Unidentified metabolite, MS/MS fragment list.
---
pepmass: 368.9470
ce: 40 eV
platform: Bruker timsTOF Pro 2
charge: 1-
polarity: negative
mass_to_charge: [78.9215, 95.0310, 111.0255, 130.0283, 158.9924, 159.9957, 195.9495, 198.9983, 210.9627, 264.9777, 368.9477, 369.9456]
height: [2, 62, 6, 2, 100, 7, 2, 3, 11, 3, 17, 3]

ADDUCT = [M-H]-
PRECURSOR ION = C12H7BrFN4O2S-
FRAGMENTS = 210.9627 C6H4BrN4-, 158.9924 C6H4FO2S-, 95.0310 C6H4F-
FORMULA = C12H8BrFN4O2S
RDBE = 10
SMILES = O=S(=O)(Nc1nc2ccc(Br)cn2n1)c1cccc(F)c1
